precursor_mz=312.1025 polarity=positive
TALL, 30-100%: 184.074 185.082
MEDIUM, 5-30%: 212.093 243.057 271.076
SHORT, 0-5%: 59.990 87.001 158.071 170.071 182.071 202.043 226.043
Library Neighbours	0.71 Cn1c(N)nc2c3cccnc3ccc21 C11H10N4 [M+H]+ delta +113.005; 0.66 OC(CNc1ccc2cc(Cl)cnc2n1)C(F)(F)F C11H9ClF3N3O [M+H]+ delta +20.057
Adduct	[M+H]+
Candidate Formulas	C14H13N7S (-0.3 ppm), C8H12F3N7O3 (-0.5 ppm), C7H16F3N3O7 (+3.8 ppm), C11H19F2N3OS2 (+4.7 ppm), C12H20Cl2FN3O (-4.9 ppm); 26 CHNOPSFCl formulas within 5 ppm
Formula	C14H13N7S
Smiles	c1cccc(-n2ncc(-c3nnc4n3N=C(C)CS4)c2N)c1
Name	4-(6-methyl-7H-[1,2,4]triazolo[3,4-b][1,3,4]thiadiazin-3-yl)-1-phenyl-1H-pyrazol-5-ylamine
Instrument	Orbitrap ID-X
Collision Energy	NCE 45%
